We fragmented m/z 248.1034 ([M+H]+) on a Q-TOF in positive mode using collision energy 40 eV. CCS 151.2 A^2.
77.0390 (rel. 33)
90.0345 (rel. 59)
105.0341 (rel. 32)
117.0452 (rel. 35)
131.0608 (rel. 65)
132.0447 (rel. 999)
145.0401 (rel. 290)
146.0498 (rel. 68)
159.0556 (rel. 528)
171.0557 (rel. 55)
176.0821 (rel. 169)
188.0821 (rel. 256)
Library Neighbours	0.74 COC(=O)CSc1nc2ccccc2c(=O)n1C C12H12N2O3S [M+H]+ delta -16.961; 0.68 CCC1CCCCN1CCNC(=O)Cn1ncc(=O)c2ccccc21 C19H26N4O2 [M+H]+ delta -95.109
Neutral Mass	247.0957
Formula	C12H13N3O3
Fragments	188.0821 C10H10N3O+, 176.0821 C9H10N3O+, 171.0557 C10H7N2O+, 159.0556 C9H7N2O+, 146.0498 C8H6N2O+, 145.0401 C8H5N2O+, 117.0452 C7H5N2+, 77.0390 C6H5+
Groups	carboxylic acid, benzene ring, pyrimidine
Smiles	CN(CCC(=O)O)c1nc2ccccc2c(=O)[nH]1
